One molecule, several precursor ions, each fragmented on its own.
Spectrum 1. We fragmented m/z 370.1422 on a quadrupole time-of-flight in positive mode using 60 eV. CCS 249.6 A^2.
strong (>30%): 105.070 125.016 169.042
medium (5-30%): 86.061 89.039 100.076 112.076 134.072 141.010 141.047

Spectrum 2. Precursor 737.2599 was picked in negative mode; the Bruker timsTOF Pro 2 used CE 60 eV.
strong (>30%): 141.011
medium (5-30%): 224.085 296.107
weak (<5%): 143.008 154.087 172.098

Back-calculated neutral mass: 369.1349 from 370.1422 as [M+H]+; 369.1336 from 737.2599 as [2M-H]-.
FORMULA	C18H24ClNO5
FRAGMENTS	from the [2M-H]- precursor, 296.107 C15H19ClNO3-; 224.085 C12H15ClNO-; 141.011 C7H6ClO-
NAME	3-[2-(4-chloro-2-methylphenoxy)-N-(oxan-4-yl)propanamido]propanoic acid
SMILES	Cc1cc(Cl)ccc1OC(C)C(=O)N(CCC(=O)O)C1CCOCC1
